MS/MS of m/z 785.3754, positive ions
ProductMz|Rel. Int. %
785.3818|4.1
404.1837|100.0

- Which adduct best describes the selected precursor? [2M+Na]+
- Neutral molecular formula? C23H27NO4
- Which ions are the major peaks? 404.1837 C23H27NNaO4+
- Instrument: Bruker timsTOF Pro 2
- Energy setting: 20 eV
- Collision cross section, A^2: 289.0
